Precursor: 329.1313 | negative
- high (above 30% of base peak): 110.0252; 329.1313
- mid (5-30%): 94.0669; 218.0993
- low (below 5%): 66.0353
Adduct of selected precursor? [M-H]-
Give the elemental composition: C18H19FN2O3
Peak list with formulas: 218.0993 C13H13FNO-; 110.0252 C5H4NO2-; 66.0353 C4H4N-
Write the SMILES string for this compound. NC(=O)c1ccc(C(=O)NC(c2ccc(F)cc2)C2CCCC2)o1
MS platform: Bruker timsTOF Pro 2
Collision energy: 20 eV
CCS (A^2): 182.7
